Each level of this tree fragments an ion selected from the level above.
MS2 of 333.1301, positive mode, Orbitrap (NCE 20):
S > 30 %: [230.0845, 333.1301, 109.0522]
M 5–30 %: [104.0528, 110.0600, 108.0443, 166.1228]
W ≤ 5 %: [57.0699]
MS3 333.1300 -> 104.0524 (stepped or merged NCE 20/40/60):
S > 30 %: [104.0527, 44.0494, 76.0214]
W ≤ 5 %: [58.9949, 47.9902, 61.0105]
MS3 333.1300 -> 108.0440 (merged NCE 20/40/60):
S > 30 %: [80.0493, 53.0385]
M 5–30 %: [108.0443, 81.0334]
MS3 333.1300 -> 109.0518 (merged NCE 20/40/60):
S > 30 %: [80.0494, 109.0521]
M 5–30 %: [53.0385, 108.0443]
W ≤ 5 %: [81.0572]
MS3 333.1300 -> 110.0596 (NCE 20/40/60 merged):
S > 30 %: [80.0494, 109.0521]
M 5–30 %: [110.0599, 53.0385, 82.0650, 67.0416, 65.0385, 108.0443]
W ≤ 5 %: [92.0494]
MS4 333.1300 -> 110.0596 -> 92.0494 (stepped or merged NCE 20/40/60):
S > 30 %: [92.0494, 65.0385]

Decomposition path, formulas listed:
C14H25N2O3S2+ -(C10H15NO3S)-> C4H10NS+
C14H25N2O3S2+ -(C8H19NO2S2)-> C6H6NO+
C14H25N2O3S2+ -(C8H18NO2S2)-> C6H7NO+
C14H25N2O3S2+ -(C8H17NO2S2)-> C6H8NO+ -(H2O)-> C6H6N+
Give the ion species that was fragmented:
[M+H]+
Anyone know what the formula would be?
C14H24N2O3S2
Candidate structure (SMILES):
CC(C)CS(=O)(=O)NCC(c1ccoc1)N1CCSCC1
